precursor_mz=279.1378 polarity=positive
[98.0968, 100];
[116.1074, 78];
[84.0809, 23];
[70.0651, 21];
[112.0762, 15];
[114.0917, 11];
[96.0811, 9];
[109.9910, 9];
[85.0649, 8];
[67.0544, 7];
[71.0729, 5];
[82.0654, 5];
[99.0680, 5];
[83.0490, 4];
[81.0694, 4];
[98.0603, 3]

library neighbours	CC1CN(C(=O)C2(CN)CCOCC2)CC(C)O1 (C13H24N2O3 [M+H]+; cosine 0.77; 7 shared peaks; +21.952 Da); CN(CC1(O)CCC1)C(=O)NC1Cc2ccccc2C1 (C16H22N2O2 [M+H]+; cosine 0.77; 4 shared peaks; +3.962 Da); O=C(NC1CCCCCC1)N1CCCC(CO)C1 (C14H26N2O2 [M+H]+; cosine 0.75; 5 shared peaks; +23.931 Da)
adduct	[M+H]+
formula	C11H22N2O4S
fragments	116.1074 C6H14NO+, 98.0968 C6H12N+, 84.0809 C5H10N+
smiles	CC1CN(S(=O)(=O)NCC2CCCO2)CC(C)O1
instrument	Bruker timsTOF Pro 2
collision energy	40 eV
ccs	157.2
